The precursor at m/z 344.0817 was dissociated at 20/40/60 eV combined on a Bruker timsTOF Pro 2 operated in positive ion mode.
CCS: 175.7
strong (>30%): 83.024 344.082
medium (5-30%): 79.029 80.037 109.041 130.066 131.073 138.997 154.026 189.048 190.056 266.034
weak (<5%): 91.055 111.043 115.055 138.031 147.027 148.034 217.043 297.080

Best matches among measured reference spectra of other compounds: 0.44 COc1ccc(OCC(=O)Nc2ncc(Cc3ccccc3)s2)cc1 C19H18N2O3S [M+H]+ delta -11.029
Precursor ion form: [M+H]+
Exact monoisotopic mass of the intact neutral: 343.0739
Formula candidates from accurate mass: C9H12F3N5O6 (+1.3 ppm), C15H13N5O3S (+1.5 ppm), C21H14NO2P (-5.2 ppm), C12H23Cl2N3S2 (+9.8 ppm); 95 CHNOPSFCl formulas within 10 ppm
Write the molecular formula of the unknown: C15H13N5O3S
Assign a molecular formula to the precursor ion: C15H14N5O3S+
Product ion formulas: 266.034 C9H8N5O3S+, 190.056 C10H10N2S+, 154.026 C5H4N3O3+, 138.997 C5H3N2OS+, 80.037 C4H4N2+
Ring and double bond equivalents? 12
Please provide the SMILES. Cn1ncc([N+](=O)[O-])c1C(=O)Nc1nc(Cc2ccccc2)cs1
